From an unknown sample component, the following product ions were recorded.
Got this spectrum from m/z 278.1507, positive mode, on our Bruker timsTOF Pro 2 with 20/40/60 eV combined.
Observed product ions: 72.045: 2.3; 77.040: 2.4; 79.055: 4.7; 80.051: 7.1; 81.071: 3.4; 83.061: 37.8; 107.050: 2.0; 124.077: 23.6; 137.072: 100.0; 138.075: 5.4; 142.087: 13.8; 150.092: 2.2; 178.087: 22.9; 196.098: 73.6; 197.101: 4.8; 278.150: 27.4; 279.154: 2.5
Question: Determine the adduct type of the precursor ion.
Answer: [M+H]+
Question: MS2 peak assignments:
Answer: 196.098 C10H14NO3+; 137.072 C7H9N2O+; 83.061 C4H7N2+
Question: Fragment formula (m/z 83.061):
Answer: C4H7N2+
Question: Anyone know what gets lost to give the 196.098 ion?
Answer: C4H6N2
Question: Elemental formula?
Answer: C14H19N3O3
Question: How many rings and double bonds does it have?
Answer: 7
Question: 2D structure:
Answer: Cc1cnn(CCC(=O)N2C3CCC2C(C(=O)O)C3)c1
